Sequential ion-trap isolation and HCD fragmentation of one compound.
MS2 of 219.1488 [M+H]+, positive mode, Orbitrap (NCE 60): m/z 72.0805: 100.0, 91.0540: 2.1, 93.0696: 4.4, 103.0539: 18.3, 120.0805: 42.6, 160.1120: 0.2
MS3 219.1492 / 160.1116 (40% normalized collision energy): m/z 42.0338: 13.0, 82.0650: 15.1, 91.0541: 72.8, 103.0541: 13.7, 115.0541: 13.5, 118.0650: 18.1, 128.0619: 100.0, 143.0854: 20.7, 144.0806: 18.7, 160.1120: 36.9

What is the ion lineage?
C13H19N2O+, minus C2H5NO gives C11H14N+
formula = C13H18N2O
smiles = CN1C(=O)C(Cc2ccccc2)NC1(C)C
